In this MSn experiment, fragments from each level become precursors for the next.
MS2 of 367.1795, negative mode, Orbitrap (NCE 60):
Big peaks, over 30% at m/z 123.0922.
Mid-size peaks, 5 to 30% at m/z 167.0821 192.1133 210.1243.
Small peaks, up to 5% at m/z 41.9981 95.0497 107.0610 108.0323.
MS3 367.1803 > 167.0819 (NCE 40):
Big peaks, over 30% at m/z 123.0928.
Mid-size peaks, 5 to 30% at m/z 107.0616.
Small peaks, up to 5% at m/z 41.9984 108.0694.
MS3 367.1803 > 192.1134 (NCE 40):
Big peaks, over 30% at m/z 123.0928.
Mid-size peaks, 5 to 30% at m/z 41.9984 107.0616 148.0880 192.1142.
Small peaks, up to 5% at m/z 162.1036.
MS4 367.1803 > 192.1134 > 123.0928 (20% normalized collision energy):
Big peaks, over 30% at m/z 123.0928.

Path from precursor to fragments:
C17H27N4O3S- -(C7H13NO2S)-> C10H14N3O- -(C3H3NO)-> C7H11N2-
{"adduct": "[M-H]-", "formula": "C17H28N4O3S", "smiles": "CN=S1(=O)CCC2(CC1)CN(C(=O)c1nc[nH]c1C(C)(C)C)CCO2"}
